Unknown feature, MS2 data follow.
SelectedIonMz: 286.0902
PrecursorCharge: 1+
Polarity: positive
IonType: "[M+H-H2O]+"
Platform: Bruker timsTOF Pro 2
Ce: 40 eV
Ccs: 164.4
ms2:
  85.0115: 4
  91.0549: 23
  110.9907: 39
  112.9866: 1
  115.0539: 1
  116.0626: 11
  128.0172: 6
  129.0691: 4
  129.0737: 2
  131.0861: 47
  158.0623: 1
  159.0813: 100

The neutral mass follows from [M+H-H2O]+ as 286.0902 + 17.0033 = 303.0935 Da.
Mass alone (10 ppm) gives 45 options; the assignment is C16H17NO3S, error +1.9 ppm, RDBE 9.
Fragment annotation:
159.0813 C11H11O+, loss of C5H5NOS
131.0861 C10H11+, loss of C6H5NO2S
129.0691 C10H9+, loss of C6H7NO2S
128.0172 C5H6NOS+, loss of C11H10O
116.0626 C9H8+, loss of C7H8NO2S
110.9907 C5H3OS+, loss of C11H13NO
91.0549 C7H7+, loss of C9H9NO2S; benzyl/tropylium
85.0115 C4H5S+, loss of C12H11NO2
Cleaved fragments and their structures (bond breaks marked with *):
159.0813 *CC(Cc1cccc(C)c1)C(*)=O
131.0861 *CC(*)Cc1cccc(C)c1
129.0691 *CC(*)Cc1cccc(C)c1
128.0172 *NC(=O)c1cccs1
ID: c1csc(C(=O)NCC(Cc2cccc(C)c2)C(=O)O)c1  FORMULA: C16H17NO3S
